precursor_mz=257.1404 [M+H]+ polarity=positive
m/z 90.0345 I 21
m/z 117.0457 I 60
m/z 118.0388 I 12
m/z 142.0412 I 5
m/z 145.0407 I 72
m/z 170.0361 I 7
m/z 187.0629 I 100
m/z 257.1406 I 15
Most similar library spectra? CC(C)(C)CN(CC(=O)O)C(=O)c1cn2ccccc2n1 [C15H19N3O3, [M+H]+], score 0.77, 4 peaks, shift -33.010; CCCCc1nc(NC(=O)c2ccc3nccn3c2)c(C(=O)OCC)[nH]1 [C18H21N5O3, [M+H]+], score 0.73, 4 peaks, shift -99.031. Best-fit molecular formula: C14H16N4O. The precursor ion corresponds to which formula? C14H17N4O+. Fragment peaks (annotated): 187.0629 C9H7N4O+; 170.0361 C9H4N3O+; 145.0407 C8H5N2O+; 117.0457 C7H5N2+; 90.0345 C6H4N+. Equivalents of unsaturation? 9. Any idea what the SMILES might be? CCC(C)(C)c1noc(-c2ccc(C#N)nc2C)n1. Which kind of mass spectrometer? Bruker timsTOF Pro 2. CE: stepped 20/40/60 eV. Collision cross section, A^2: 169.1.
